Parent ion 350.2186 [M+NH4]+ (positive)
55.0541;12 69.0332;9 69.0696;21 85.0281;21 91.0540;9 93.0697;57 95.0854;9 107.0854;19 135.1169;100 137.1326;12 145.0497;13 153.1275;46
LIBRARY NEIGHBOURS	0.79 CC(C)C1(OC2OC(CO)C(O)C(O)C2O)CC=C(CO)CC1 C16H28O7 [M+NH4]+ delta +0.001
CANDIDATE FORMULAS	C15H26F2N4S (+0.5 ppm), C12H27F3N4OS (-3.0 ppm), C12H24F4N4O2 (+3.7 ppm), C16H28O7 (+3.8 ppm); 14 CHNOPSFCl formulas within 5 ppm
FORMULA	C16H28O7
PRECURSOR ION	C16H32NO7+
NP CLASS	Terpenoids / Monoterpenoids
SMILES	CC(C)=CCC(O)C(C)=CCOC1OC(CO)C(O)C(O)C1O
NAME	Rosiridin
REPORTED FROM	Rhodiola rosea, Rhodiola sachalinensis, Rhodiola sinuata and others
INSTRUMENT	Orbitrap ID-X
COLLISION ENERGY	NCE 15/20/60 merged
